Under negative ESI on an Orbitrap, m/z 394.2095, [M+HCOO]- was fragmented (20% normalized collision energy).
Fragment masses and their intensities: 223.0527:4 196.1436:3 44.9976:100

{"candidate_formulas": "C17H27N5O3 (-0.3 ppm), C11H28N9O2P (+2.7 ppm), C12H27F4N5O2 (+3.5 ppm), C14H28FN5O4 (-3.5 ppm), C17H30ClF2N3 (+4.8 ppm); 10 CHNOPSFCl formulas within 5 ppm", "formula": "C17H27N5O3", "rdbe": "7"}
